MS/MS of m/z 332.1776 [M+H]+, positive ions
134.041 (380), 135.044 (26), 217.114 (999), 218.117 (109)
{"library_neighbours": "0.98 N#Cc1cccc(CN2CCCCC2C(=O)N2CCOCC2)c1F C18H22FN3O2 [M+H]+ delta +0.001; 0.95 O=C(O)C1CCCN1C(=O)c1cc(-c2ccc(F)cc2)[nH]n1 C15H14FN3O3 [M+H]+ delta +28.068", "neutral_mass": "331.1696", "candidate_formulas": "C11H22FN9S (+0.1 ppm), C18H22FN3O2 (+2.2 ppm), C13H20F3N7 (-8.8 ppm); 36 CHNOPSFCl formulas within 10 ppm", "formula": "C18H22FN3O2", "precursor_ion": "C18H23FN3O2+", "fragments": "217.114 C13H14FN2+, 134.041 C8H5FN+", "smiles": "N#Cc1ccc(CN2CCCCC2C(=O)N2CCOCC2)cc1F", "instrument": "Bruker timsTOF Pro 2", "collision_energy": "40 eV", "ccs": "183.5"}
